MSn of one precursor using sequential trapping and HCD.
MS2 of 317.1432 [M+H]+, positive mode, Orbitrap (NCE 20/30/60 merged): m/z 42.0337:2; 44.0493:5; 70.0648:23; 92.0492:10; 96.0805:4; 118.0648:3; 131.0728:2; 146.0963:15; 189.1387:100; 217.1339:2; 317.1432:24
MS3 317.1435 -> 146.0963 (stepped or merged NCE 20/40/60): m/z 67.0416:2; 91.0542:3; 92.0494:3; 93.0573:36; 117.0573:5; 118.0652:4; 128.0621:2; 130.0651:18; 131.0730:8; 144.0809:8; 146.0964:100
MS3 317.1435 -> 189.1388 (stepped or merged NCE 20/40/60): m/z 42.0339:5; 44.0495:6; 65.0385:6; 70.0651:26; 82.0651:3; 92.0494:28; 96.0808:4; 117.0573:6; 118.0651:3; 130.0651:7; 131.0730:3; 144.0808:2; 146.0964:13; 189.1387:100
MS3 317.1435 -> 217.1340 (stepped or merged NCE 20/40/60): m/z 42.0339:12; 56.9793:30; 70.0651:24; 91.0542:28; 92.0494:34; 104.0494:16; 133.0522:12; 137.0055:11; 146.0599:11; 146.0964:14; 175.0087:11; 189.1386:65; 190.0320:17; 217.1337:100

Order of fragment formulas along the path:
C16H21N4OS+ -(C6H9N3OS)-> C10H12N+
C16H21N4OS+ -(C4H4N2OS)-> C12H17N2+
C16H21N4OS+ -(C3H4N2S)-> C13H17N2O+
FORMULA	C16H20N4OS
SMILES	O=C(CN1CCC(Cc2cccnc2)CC1)Nc1nccs1
